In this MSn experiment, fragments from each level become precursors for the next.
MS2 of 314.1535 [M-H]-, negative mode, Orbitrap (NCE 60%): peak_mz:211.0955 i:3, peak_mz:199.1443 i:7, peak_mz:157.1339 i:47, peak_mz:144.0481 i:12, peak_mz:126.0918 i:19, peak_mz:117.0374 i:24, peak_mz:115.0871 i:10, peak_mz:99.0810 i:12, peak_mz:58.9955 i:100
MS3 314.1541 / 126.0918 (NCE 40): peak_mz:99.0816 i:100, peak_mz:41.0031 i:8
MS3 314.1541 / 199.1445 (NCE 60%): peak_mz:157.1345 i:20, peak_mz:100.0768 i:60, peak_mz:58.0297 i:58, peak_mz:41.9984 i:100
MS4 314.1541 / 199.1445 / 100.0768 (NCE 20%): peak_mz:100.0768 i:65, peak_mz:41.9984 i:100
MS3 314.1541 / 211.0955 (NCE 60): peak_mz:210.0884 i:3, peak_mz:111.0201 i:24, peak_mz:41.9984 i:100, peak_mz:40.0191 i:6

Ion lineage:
C14H24N3O3S-, minus C7H12N2O2S gives C7H12NO-
C14H24N3O3S-, minus C4H5NOS gives C10H19N2O2-, minus C5H9NO gives C5H10NO-
C14H24N3O3S-, minus C5H11S gives C9H13N3O3-
Formula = C14H25N3O3S
Smiles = CC(=O)NCCCNC(=O)C1CSCN1C(=O)C(C)(C)C
